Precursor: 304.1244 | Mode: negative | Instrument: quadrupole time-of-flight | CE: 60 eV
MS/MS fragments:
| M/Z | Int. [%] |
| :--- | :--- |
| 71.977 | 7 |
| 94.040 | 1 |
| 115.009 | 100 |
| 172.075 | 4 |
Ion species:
[M-H]-
Monoisotopic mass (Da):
305.1310
Give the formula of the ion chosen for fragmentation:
C14H18N5OS-
Which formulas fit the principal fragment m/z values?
115.009 C2H3N4S-
Determine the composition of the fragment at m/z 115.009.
C2H3N4S-
Q: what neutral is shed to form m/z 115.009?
C12H15NO
What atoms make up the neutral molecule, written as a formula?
C14H19N5OS
Degree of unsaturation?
8
Substructures:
amide, thioether, benzene ring
Inferred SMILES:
CCC(C)c1ccccc1NC(=O)CSc1nnnn1C
Compound:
N-[2-(butan-2-yl)phenyl]-2-[(1-methyl-1H-1,2,3,4-tetrazol-5-yl)sulfanyl]acetamide
